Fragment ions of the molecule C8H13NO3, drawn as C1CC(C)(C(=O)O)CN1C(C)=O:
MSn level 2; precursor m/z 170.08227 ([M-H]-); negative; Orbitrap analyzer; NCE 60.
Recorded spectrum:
41.00284	2
41.99809	100
58.02931	90
128.07109	6
